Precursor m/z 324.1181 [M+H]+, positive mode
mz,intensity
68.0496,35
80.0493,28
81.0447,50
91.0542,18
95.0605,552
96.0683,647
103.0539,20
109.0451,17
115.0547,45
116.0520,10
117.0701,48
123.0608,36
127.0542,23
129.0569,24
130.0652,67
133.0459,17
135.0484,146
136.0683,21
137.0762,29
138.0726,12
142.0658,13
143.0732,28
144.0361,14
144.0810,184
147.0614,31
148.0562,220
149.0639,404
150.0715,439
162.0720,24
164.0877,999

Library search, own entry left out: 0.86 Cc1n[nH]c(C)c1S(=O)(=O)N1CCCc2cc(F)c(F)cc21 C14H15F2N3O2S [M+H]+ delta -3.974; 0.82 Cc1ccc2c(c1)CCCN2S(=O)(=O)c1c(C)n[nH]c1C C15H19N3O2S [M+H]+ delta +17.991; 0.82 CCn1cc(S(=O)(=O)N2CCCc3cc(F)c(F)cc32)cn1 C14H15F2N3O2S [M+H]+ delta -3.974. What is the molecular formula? C15H18FN3O2S. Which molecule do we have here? 1-[(1,5-dimethyl-1H-pyrazol-4-yl)sulfonyl]-8-fluoro-7-methyl-1,2,3,4-tetrahydroquinoline. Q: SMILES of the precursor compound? Cc1ccc2c(c1F)N(S(=O)(=O)c1cnn(C)c1C)CCC2. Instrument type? Bruker timsTOF Pro 2. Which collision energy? 60 eV. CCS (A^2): 172.2.
